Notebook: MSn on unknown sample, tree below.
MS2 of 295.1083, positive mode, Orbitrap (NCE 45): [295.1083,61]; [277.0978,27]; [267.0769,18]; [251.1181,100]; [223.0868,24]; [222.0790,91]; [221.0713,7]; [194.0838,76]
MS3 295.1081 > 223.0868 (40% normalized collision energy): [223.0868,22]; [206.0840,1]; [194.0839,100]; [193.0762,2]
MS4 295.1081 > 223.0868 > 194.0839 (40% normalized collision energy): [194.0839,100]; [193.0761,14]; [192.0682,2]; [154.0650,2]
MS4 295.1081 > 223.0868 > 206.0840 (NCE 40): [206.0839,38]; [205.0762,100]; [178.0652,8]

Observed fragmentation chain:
C17H15N2O3+ -(C3H4O2)-> C14H11N2O+ -(CHO)-> C13H10N2+
C17H15N2O3+ -(C3H4O2)-> C14H11N2O+ -(HO)-> C14H10N2+
1. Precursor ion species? [M+H]+
2. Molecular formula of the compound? C17H14N2O3
3. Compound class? Quinolines and derivatives / Quinoline carboxylic acids
4. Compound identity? Rosoxacin
5. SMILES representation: CCn1cc(C(=O)O)c(=O)c2ccc(-c3ccncc3)cc21
